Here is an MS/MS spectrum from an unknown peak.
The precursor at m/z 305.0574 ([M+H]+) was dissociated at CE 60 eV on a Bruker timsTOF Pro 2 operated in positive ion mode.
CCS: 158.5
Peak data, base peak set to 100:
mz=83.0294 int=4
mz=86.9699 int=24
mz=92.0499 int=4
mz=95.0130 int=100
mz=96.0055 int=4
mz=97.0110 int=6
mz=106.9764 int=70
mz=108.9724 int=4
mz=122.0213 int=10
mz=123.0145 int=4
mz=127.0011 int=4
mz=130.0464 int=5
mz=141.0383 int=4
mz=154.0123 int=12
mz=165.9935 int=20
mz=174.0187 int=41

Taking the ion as [M+H]+, the neutral mass is 305.0574 - 1.0073 = 304.0501 Da.
Formula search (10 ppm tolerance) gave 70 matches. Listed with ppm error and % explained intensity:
C8H13N6O3PS -2.0 ppm, 91%
C12H11F3N2O2S +2.6 ppm, 100%
C9H13ClN6O2S -2.6 ppm, 91%
C7H12ClF3N6S +5.4 ppm, 95%
Looks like C12H11F3N2O2S is the answer: fragments fit, +2.6 ppm, RDBE 7.
What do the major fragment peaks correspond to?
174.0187 C7H6F2NS+, loss of C5H6FNO2
165.9935 C5H3F3NS+, loss of C7H9NO2
154.0123 C7H5FNS+, loss of C5H7F2NO2
95.0130 C5H3O2+, loss of C7H9F3N2S
92.0499 C6H6N+, loss of C6H6F3NO2S
Candidate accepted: c1(C(CC)NC(=O)c2ccco2)nc(C(F)(F)F)cs1, C12H11F3N2O2S.
